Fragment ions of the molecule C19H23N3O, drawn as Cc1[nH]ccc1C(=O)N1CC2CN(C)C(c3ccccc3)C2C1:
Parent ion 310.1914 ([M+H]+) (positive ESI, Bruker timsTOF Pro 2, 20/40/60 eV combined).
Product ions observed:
80.050 : 6
91.055 : 2
108.045 : 100
129.070 : 2
145.089 : 2
160.113 : 13
172.112 : 2
203.155 : 29
310.192 : 59
